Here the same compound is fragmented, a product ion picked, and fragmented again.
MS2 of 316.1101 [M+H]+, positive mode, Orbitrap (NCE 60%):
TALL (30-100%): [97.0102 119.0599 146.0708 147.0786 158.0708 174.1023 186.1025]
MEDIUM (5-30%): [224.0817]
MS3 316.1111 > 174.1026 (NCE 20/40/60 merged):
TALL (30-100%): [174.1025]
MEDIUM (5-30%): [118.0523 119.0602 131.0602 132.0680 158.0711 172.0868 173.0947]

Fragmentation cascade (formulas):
C16H18N3O2S+ -(C6H6O2S)-> C10H12N3+
Formula	C16H17N3O2S
Smiles	O=C(Cn1c(NCCCO)nc2ccccc21)c1cccs1
